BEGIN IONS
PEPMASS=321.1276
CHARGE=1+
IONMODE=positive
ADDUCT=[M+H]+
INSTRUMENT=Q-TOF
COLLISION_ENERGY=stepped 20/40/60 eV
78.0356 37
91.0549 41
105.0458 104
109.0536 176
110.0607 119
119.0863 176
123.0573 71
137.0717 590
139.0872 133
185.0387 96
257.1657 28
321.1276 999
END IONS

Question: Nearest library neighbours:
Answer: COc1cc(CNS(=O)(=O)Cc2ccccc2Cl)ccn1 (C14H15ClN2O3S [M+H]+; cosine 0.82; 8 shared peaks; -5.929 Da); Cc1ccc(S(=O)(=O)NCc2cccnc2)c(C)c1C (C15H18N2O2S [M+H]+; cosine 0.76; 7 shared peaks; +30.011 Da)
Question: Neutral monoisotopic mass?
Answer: 320.1195
Question: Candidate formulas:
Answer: C16H20N2O3S (+2.7 ppm), C18H18F2O3 (-6.5 ppm), C12H24Cl2F2N2O (-9.5 ppm); 56 CHNOPSFCl formulas within 10 ppm
Question: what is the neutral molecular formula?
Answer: C16H20N2O3S
Question: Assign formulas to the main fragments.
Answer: 139.0872 C7H11N2O+, 137.0717 C7H9N2O+, 119.0863 C9H11+, 110.0607 C6H8NO+, 109.0536 C6H7NO+, 105.0458 C6H5N2+, 91.0549 C7H7+
Question: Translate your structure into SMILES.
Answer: COc1cc(CNS(=O)(=O)Cc2ccc(C)c(C)c2)ccn1
